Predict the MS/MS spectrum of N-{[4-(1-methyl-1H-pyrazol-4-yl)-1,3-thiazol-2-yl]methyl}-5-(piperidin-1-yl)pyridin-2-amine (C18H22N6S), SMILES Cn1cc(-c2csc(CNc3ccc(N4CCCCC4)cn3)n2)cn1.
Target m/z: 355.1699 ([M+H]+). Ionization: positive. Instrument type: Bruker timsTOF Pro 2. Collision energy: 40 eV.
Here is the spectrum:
177.126:100 [C10H15N3+];176.119:37 [C10H14N3+];190.134:8 [C11H16N3+];138.025:4;178.044:3 [C8H8N3S+];166.044:3 [C7H8N3S+];136.087:3 [C7H10N3+]
CCS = 189.0
